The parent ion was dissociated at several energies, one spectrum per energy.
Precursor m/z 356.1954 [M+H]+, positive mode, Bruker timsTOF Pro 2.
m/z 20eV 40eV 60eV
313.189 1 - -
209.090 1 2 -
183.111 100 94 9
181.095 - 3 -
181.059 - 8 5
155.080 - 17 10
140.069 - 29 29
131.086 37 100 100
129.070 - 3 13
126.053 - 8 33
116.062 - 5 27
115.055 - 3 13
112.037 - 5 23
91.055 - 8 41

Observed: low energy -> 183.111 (C7H14F3N2+) base peak; high energy -> 131.086 (C10H11+) base peak.
1. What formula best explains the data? C18H24F3N3O
2. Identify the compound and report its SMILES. O=C(NCc1ccc2c(c1)CCC2)N1CCCN(CC(F)(F)F)CC1
